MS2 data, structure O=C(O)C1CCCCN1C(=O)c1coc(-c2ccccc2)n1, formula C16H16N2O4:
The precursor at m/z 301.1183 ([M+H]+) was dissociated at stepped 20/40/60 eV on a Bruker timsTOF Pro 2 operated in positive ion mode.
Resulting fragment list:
mz,relative abundance
255.1130,1.00
116.0503,0.96
172.0400,0.73
144.0453,0.25
89.0390,0.23
301.1181,0.18
84.0812,0.14
283.1084,0.03
